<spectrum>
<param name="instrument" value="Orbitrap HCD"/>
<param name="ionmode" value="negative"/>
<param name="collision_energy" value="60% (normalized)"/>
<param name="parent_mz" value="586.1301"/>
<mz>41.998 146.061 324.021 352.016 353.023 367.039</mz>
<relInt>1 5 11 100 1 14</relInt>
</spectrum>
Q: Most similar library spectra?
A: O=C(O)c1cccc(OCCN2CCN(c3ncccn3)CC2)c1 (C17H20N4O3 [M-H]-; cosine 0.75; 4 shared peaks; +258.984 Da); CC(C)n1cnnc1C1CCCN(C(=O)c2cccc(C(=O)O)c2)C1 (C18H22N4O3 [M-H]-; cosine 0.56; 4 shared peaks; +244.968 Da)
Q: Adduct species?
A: [M-H]-
Q: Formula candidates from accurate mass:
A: C32H27Cl2N3O4 (-0.8 ppm), C17H33NO19S (+1.1 ppm), C28H19F2N7O6 (+1.5 ppm), C17H33ClF2N5O9PS (-3.3 ppm), C31H26NO9P (+4.9 ppm); 376 CHNOPSFCl formulas within 5 ppm
Q: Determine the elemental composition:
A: C32H27Cl2N3O4
Q: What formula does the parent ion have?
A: C32H26Cl2N3O4-
Q: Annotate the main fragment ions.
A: 146.061 C9H8NO-
Q: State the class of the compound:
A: Organoheterocyclic compounds > Azoles > Pyrazoles
Q: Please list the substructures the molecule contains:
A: carboxylic acid; amide; methoxy; benzene ring; pyrazole; aryl chloride
Q: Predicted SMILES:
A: COc1ccc2cc(-c3cc(-c4cc(Cl)cc(Cl)c4)nn3C(C)c3ccc(C(=O)NCCC(=O)O)cc3)ccc2c1
